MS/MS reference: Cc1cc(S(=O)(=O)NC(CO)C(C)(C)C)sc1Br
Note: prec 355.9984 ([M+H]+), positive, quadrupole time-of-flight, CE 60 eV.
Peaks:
69.9864 (12), 84.0040 (4), 94.9948 (23, C5H3S+), 96.0034 (100, C5H4S+), 130.9506 (36), 162.9224 (37, C4H4BrS+), 164.9193 (47), 174.9197 (6), 174.9237 (5), 176.9195 (12)
CCS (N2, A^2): 167.7
